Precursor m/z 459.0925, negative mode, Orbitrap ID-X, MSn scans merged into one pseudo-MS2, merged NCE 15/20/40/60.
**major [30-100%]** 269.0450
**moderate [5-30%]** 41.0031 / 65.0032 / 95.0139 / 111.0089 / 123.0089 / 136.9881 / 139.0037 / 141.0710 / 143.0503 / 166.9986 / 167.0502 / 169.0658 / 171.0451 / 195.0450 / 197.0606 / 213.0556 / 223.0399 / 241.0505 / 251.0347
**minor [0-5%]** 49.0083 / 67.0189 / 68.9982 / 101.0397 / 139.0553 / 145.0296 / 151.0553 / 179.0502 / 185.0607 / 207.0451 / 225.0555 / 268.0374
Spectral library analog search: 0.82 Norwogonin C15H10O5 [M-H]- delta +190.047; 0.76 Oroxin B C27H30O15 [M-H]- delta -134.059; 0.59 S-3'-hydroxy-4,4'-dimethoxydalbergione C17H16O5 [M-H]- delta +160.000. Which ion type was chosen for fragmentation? [M-H]-. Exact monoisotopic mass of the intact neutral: 460.1006. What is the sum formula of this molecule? C22H20O11. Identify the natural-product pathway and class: Shikimates and Phenylpropanoids; Flavonoids; Flavones. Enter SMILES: OC1C(O)C(Oc2cc3oc(-c4ccccc4)cc(=O)c3c(O)c2O)OC(C(=O)OC)C1O. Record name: Baicalin methyl ester.
